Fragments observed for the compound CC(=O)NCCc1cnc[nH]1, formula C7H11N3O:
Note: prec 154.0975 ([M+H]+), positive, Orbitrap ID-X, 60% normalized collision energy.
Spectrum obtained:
41.0385 37
43.0178 109 C2H3O+
68.0493 301 C4H6N+
83.0602 86 C4H7N2+
95.0603 999 C5H7N2+
